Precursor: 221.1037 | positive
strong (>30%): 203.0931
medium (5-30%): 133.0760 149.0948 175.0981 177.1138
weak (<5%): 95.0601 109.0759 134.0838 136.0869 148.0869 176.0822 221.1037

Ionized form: [M+H]+
Formulas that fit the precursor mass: C10H12N4O2 (+1.8 ppm), C7H13FN4O3 (-3.4 ppm), C10H20OS2 (+3.9 ppm)
Give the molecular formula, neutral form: C10H12N4O2
Precursor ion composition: C10H13N4O2+
Note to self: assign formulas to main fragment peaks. 203.0931 C10H11N4O+, 177.1138 C9H13N4+, 175.0981 C9H11N4+
Output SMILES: Cc1cnn(-c2c(C(=O)O)c(C)nn2C)c1
MS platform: Orbitrap ID-X
Which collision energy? 30% (normalized)
